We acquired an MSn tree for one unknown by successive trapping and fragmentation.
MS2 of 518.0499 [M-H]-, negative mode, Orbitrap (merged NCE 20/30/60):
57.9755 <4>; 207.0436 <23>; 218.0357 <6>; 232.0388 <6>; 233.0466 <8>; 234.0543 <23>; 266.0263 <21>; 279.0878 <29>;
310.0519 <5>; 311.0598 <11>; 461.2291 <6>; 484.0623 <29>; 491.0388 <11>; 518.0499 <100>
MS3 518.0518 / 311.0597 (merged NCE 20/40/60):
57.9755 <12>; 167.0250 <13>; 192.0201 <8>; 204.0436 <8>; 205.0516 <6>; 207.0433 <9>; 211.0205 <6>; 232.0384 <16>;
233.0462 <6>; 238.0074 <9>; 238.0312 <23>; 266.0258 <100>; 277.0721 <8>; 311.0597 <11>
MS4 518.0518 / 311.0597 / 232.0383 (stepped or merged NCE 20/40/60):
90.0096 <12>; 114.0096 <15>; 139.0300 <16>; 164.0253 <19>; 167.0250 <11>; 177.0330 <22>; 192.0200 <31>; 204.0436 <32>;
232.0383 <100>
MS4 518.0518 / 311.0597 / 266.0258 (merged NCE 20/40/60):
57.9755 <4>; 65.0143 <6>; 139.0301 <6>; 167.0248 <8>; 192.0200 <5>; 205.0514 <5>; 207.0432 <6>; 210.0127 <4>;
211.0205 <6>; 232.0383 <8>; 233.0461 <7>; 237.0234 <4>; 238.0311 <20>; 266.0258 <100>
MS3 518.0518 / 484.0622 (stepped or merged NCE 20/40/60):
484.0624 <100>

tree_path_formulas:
C25H17ClN5O2S2-, minus H2S gives C25H15ClN5O2S-
Determine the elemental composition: C25H18ClN5O2S2. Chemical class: Organoheterocyclic compounds > Pyridines and derivatives > Phenylpyridines. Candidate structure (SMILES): c1(Cl)ccc(-c2nc(CSc3nc(N)c(C#N)c(-c4ccc(OCCO)cc4)c3C#N)cs2)cc1. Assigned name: Capadenoson.
